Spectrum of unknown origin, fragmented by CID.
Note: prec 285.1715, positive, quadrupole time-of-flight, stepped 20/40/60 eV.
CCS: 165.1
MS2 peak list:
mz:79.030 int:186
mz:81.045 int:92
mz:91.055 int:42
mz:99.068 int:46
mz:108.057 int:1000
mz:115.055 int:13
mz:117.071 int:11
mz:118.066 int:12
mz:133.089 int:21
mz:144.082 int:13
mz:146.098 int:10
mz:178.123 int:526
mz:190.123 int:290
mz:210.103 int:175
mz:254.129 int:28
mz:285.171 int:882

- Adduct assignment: [M+H]+
- Neutral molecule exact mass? 284.1637
- Elemental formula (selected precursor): C16H21N4O+
- Key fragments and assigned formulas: 210.103 C13H12N3+; 190.123 C12H16NO+; 178.123 C11H16NO+; 108.057 C5H6N3+; 79.030 C4H3N2+
- Formula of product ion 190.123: C12H16NO+
- For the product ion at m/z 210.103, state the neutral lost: C3H9NO
- Diagnostic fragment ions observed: 91.055 = benzyl/tropylium
- Molecular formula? C16H20N4O
- What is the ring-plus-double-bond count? 9
- Functional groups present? tertiary amine; benzene ring; morpholine
- SMILES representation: CN1CCOC(CNc2cnccn2)C1c1ccccc1
- What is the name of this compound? N-{[(2S,3S)-4-methyl-3-phenylmorpholin-2-yl]methyl}pyrazin-2-amine
